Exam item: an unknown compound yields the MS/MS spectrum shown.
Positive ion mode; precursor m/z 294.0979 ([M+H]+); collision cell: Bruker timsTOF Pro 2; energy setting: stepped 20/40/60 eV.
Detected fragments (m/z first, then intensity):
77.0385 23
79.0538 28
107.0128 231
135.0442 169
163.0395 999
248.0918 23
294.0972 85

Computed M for [M+H]+: 294.0979 - 1.0073 = 293.0906
Within 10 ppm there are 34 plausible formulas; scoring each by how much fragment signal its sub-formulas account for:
C14H15NO6 +2.3 ppm, 98%
C8H16N5O5P +5.9 ppm, 97%
C12H12FN5O3 -6.1 ppm, 98%
C13H16N3O3P -7.9 ppm, 97%
C14H16ClN3O2 -8.5 ppm, 97%
Coverage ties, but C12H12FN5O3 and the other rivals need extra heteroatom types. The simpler C14H15NO6 is right (+2.3 ppm; RDBE 8).
Observed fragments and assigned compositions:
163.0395 C9H7O3+, loss of C5H9NO3
135.0442 C8H7O2+, loss of C6H9NO4
107.0128 C6H3O2+, loss of C8H13NO4
ID: O=C(O)C1CN(C(=O)c2ccc3c(c2)OCCO3)CCO1  FORMULA: C14H15NO6
